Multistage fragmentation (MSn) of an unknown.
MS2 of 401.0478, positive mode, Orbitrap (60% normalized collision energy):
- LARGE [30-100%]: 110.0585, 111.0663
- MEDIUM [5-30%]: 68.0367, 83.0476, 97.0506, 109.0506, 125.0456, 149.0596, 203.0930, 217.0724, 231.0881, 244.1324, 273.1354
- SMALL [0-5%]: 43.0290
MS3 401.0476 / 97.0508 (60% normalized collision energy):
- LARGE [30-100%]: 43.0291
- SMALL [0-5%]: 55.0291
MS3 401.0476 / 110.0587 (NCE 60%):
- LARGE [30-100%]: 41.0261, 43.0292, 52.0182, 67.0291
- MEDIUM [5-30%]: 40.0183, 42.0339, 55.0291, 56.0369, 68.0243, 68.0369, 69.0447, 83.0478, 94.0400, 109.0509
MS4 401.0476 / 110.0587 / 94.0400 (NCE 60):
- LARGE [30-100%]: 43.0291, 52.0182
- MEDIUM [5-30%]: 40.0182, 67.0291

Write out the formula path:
C14H18IN4O2+, minus C11H13IO2 gives C3H5N4+
C14H18IN4O2+, minus C10H12IO2 gives C4H6N4+, minus H2N gives C4H4N3+
Question: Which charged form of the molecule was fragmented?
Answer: [M+H]+
Question: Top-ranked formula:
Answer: C14H17IN4O2
Question: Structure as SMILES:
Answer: COc1cc(C(C)C)c(Oc2cnc(N)nc2N)cc1I
